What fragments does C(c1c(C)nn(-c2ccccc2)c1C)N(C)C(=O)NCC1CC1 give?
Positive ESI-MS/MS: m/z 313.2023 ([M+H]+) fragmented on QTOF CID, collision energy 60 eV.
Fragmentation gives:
**TALL (30-100%)** 77.039 / 115.055 / 118.066 / 128.052 / 143.073 / 144.081 / 158.096 / 167.074 / 169.077 / 185.108
**MEDIUM (5-30%)** 103.054 / 130.066 / 157.087 / 168.079 / 170.084
CCS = 181.1
